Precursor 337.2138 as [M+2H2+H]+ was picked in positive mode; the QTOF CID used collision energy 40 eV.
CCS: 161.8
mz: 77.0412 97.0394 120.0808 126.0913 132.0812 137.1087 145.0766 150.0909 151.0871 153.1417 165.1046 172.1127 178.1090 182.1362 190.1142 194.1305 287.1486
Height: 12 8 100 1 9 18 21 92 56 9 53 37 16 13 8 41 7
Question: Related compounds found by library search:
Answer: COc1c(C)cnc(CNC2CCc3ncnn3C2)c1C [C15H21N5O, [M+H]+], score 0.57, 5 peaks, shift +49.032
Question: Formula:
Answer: C18H24N2O4
Question: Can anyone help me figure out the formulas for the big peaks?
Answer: 151.0871 C8H11N2O+; 150.0909 C9H12NO+; 120.0808 C8H10N+
Question: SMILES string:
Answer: O=C(COc1ccccc1)NCC(=O)N1CCCC2(CCOC2)C1
